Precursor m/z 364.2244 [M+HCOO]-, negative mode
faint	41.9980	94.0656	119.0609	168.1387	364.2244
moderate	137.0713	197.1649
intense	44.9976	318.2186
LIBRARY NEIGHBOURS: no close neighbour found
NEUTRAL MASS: 319.2260
FORMULA: C18H29N3O2
DIAGNOSTIC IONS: 41.9980 = cyanate
SMILES: CCCCNC(=O)CC1CCN(C(=O)c2[nH]c(C)cc2C)CC1
INSTRUMENT: Orbitrap ID-X
COLLISION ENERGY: merged NCE 15/20/60
